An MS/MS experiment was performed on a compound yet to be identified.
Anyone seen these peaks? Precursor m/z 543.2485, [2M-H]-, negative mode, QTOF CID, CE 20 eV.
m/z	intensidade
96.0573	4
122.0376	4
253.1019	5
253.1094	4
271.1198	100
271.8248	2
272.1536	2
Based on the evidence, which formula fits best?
C14H16N4O2
Please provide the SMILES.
O=C(NCc1cc[nH]n1)NC1c2ccccc2CC1O
